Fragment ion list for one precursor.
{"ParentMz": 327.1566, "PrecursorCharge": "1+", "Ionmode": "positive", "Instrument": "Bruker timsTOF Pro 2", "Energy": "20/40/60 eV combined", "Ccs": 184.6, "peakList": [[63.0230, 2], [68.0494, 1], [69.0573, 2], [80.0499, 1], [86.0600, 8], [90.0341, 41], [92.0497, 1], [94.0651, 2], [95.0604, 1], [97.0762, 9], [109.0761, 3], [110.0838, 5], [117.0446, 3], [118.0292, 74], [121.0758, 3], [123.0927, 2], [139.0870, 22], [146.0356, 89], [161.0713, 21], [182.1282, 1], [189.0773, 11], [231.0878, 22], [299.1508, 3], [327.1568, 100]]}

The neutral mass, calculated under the [M+H]+ assumption, is 327.1566 - 1.0073 = 326.1493 Da.
Of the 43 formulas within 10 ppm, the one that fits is C16H18N6O2 (+0.6 ppm, RDBE 11).
Sub-formulas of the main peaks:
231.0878 C11H11N4O2+, loss of C5H8N2
146.0356 C7H4N3O+, loss of C9H15N3O
139.0870 C7H11N2O+, loss of C9H8N4O
118.0292 C7H4NO+, loss of C9H15N5O
90.0341 C6H4N+, loss of C10H15N5O2
Assign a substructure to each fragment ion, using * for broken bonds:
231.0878 *C1COCCN1C(=O)c1ccc2[nH]nnc2c1
146.0356 *C(=O)c1ccc2[nH]nnc2c1
139.0870 *OCC(*)c1c(C)n[nH]c1C
Everything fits Cc1n[nH]c(C)c1C1COCCN1C(=O)c1ccc2[nH]nnc2c1, a C16H18N6O2 molecule.
